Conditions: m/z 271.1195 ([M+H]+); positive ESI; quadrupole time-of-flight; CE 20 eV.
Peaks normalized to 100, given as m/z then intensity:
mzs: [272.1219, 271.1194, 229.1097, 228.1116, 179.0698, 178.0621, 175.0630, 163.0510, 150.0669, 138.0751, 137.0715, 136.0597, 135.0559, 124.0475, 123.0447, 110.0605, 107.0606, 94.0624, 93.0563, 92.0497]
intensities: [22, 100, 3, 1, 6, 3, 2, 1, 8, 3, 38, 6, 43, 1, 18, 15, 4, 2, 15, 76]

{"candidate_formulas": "C14H14N4O2 (+2.0 ppm), C12H19N2O3P (-4.1 ppm), C13H19ClN2O2 (-4.7 ppm), C11H20F2O3S (+7.8 ppm), C7H19FN6S2 (+9.5 ppm); 21 CHNOPSFCl formulas within 10 ppm", "formula": "C14H14N4O2", "name": "5-(2,5-dimethylfuran-3-yl)-N-[(pyridin-3-yl)methyl]-1,3,4-oxadiazol-2-amine", "smiles": "Cc1cc(-c2nnc(NCc3cccnc3)o2)c(C)o1"}
